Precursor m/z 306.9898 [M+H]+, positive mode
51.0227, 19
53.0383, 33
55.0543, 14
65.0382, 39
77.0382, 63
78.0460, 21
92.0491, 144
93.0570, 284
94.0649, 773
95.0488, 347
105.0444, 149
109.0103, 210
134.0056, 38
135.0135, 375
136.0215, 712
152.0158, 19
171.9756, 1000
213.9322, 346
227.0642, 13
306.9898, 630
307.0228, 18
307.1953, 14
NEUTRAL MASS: 305.9826
FORMULA: C13H11BrN2S
FRAGMENTS: 171.9756 C6H7BrN+, 136.0215 C7H6NS+, 94.0649 C6H8N+
SMILES: S=C(Nc1ccccc1)Nc1ccccc1Br
NAME: 1-(2-bromophenyl)-3-phenylthiourea
INSTRUMENT: Orbitrap ID-X
COLLISION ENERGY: NCE 20/30/60 merged
